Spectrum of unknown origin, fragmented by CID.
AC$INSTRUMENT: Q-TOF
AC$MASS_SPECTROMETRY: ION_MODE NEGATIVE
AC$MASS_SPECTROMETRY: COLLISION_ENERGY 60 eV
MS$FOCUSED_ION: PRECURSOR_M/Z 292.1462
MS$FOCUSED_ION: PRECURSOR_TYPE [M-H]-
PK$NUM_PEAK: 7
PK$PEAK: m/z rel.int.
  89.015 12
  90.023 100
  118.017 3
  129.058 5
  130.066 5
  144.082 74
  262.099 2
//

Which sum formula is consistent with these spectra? C18H19N3O. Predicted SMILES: CCC1(CC)CN(C(=O)c2cc(C#N)c[nH]2)c2ccccc21.
